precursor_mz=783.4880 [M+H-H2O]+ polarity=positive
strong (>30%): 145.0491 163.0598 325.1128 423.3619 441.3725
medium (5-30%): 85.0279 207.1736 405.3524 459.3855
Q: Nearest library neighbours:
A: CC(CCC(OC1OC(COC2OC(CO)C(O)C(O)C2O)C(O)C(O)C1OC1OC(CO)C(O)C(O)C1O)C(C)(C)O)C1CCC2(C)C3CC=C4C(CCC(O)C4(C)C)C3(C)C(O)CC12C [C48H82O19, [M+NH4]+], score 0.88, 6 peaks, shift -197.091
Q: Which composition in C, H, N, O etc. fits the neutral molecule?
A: C42H72O14
Q: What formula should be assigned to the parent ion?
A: C42H71O13+
Q: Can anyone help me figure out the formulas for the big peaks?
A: 441.3725 C30H49O2+; 423.3619 C30H47O+; 325.1128 C12H21O10+; 163.0598 C6H11O5+; 145.0491 C6H9O4+
Q: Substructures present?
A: alcohol; glycoside; steroid-type tetracycle
Q: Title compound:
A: Mogroside II-A
Q: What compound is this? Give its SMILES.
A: CC(CCC(OC1OC(CO)C(O)C(O)C1OC1OC(CO)C(O)C(O)C1O)C(C)(C)O)C1CCC2(C)C3CC=C4C(CCC(O)C4(C)C)C3(C)C(O)CC12C
Q: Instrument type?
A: Orbitrap ID-X
Q: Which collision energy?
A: 15% (normalized)
